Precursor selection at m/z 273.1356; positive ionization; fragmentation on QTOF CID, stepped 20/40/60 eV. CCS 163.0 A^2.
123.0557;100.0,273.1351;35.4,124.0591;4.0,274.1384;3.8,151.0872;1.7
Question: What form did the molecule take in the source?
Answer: [M+H]+
Question: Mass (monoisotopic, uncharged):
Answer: 272.1273
Question: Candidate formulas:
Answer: C12H21N2O3P (-2.4 ppm), C14H16N4O2 (+3.7 ppm), C8H18F2N4O4 (-4.7 ppm), C9H17ClN8 (+6.8 ppm); 20 CHNOPSFCl formulas within 10 ppm
Question: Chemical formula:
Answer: C14H16N4O2
Question: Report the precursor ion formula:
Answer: C14H17N4O2+
Question: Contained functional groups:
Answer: amide, pyridine, pyrazole
Question: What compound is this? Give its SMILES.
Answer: C(=O)(c1cnn(C)c1C)N1CCOc2nc(C)ccc21
